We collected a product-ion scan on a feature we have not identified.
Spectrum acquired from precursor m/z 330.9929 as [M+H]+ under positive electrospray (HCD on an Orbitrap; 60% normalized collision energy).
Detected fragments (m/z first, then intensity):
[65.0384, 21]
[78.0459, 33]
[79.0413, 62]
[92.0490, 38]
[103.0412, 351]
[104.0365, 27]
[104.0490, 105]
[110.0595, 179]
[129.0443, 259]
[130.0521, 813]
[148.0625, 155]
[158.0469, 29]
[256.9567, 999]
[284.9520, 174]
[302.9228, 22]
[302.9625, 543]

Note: [M+H]+ assumed; M = 330.9929 - 1.0073 = 329.9856 Da.
Elemental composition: C11H11IN2O2, -2.7 ppm, RDBE 7.
Product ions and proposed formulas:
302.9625 C9H8IN2O2+, loss of ethylene (C2H4)
284.9520 C9H6IN2O+, loss of ethanol (C2H6O)
256.9567 C8H6IN2+, loss of C3H6O2 (methyl acetate or propionic acid)
130.0521 C8H6N2+, loss of C3H6IO2
129.0443 C8H5N2+, loss of C3H7IO2
We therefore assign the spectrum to CCOC(=O)c1nc2ccc(C)cn2c1I, a compound of formula C11H11IN2O2.
